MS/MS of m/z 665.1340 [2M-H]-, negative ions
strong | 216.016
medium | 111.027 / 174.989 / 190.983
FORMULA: C13H19NO5S2
NAME: 4-[(3,5-dimethylthiophen-2-yl)sulfonyl]-6,6-dimethylmorpholine-3-carboxylic acid
SMILES: Cc1cc(C)c(S(=O)(=O)N2CC(C)(C)OCC2C(=O)O)s1
INSTRUMENT: Bruker timsTOF Pro 2
COLLISION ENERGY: 60 eV
CCS: 234.6
